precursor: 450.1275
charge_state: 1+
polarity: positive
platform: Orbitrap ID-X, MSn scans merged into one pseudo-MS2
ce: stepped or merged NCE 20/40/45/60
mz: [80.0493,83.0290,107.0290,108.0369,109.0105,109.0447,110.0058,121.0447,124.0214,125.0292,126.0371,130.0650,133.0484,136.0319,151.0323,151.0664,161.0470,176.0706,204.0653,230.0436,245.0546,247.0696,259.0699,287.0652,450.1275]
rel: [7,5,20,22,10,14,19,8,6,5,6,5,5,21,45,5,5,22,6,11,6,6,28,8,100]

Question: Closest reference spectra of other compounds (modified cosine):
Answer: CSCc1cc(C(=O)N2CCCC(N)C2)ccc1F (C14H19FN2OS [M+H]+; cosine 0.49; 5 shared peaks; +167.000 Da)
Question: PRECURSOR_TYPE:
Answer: [M+H]+
Question: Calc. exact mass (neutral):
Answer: 449.1209
Question: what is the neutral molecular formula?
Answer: C24H20FN3O3S
Question: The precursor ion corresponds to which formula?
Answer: C24H21FN3O3S+
Question: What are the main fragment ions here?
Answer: 259.0699 C14H12FN2S+, 176.0706 C10H10NO2+, 151.0323 C7H7N2S+, 136.0319 C8H5FO+, 108.0369 C7H5F+
Question: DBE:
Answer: 16
Question: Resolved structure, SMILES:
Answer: O=C1NCCc2c(OCC(=O)N3N=C(c4cccs4)CC3c3ccc(F)cc3)cccc21
